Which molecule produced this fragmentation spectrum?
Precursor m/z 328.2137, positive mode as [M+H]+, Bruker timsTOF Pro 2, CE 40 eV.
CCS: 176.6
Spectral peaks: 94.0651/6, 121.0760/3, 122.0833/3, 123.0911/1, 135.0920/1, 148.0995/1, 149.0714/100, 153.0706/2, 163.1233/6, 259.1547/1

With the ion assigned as [M+H]+, the free molecule has mass 328.2137 - 1.0073 = 327.2064.
Of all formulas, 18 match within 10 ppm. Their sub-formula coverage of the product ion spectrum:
C18H25N5O +1.6 ppm, 100%
C15H26FN5O2 -1.9 ppm, 97%
C16H30N3O2P -3.5 ppm, 98%
C15H29N5OS -8.7 ppm, 97%
Rather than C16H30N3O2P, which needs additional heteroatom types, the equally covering C18H25N5O is selected (+1.6 ppm, RDBE 9).
Fragment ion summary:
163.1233 C10H15N2+, loss of C8H11N3O
149.0714 C8H9N2O+, loss of C10H17N3
122.0833 C7H10N2+, loss of C11H16N3O
121.0760 C7H9N2+, loss of C11H17N3O
94.0651 C6H8N+, loss of C12H18N4O
Suggested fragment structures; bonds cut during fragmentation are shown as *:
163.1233 *CCCC(*)c1c(C)nn(C)c1C
149.0714 *C(=O)c1ccc(N(C)C)nc1
122.0833 *c1ccc(N(C)C)nc1
121.0760 *c1ccc(N(C)C)nc1
The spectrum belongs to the C18H25N5O compound Cc1nn(C)c(C)c1C1CCCN1C(=O)c1ccc(N(C)C)nc1.
